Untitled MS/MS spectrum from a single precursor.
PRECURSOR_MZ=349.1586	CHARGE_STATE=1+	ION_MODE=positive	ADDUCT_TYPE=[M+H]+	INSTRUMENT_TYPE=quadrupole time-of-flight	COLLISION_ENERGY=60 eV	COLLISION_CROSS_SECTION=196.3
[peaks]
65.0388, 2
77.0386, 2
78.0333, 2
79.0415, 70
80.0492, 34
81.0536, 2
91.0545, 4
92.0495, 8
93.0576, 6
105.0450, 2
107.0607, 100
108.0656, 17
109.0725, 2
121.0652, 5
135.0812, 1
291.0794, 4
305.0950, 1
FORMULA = C18H24N2O3S
SMILES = CCCOc1ccc(S(=O)(=O)NCc2cccnc2)cc1C(C)C
